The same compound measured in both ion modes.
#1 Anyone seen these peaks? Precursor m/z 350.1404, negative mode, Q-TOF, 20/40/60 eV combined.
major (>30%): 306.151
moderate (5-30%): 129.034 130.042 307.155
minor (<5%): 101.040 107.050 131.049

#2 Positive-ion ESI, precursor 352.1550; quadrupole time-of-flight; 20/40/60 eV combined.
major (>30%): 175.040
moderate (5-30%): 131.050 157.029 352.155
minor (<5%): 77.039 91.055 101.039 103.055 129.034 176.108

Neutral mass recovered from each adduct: 351.1477 from 350.1404 as [M-H]-, 351.1477 from 352.1550 as [M+H]+.
formula: C21H21NO4
fragments: from the [M+H]+ precursor, 175.040 C10H7O3+; 157.029 C10H5O2+; 131.050 C9H7O+; 77.039 C6H5+
smiles: CC1COC(c2ccccc2)CN1Cc1ccc2oc(C(=O)O)cc2c1
